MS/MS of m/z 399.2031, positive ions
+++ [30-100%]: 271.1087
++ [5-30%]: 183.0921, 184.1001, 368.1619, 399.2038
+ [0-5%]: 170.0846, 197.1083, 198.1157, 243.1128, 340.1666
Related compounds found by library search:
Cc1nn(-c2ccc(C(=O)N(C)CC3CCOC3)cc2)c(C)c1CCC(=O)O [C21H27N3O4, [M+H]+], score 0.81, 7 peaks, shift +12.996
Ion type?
[M+H]+
Q: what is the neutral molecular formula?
C21H26N4O4
Main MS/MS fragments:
368.1619 C20H22N3O4+, 271.1087 C15H15N2O3+, 184.1001 C12H12N2+
Calc. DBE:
11
Identify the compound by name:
3-(3,5-dimethyl-1-{4-[2-(methylcarbamoyl)pyrrolidine-1-carbonyl]phenyl}-1H-pyrazol-4-yl)propanoic acid
Deduced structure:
CNC(=O)C1CCCN1C(=O)c1ccc(-n2nc(C)c(CCC(=O)O)c2C)cc1
Instrument:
Bruker timsTOF Pro 2
Which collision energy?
20/40/60 eV combined
CCS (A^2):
201.7
